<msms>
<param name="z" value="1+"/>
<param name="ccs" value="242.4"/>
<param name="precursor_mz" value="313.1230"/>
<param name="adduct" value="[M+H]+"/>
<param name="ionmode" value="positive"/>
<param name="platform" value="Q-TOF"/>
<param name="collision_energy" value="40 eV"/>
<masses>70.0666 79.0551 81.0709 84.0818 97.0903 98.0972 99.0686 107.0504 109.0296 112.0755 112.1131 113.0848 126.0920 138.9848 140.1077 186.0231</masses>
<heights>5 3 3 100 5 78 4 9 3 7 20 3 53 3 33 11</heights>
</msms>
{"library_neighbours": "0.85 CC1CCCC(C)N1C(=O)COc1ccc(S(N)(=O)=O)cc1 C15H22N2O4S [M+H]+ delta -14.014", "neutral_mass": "312.1144", "candidate_formulas": "C9H15F3N6O3 (-0.2 ppm), C12H23ClFN2O2P (-4.0 ppm), C14H20N2O4S (+4.3 ppm), C9H21ClN6O2S (+7.1 ppm), C14H23ClF2OS (+9.9 ppm); 50 CHNOPSFCl formulas within 10 ppm", "formula": "C14H20N2O4S", "precursor_ion": "C14H21N2O4S+", "groups": "amide, sulfonamide, benzene ring, piperidine", "smiles": "CC1CCCCN1C(=O)COc1ccc(S(N)(=O)=O)cc1"}
